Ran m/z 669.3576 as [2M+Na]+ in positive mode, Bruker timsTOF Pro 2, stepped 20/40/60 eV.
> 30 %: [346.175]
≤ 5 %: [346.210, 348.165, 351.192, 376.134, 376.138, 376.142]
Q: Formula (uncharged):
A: C16H25N3O4
Q: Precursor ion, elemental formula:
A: C32H50N6NaO8+
Q: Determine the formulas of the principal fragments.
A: 346.175 C16H25N3NaO4+
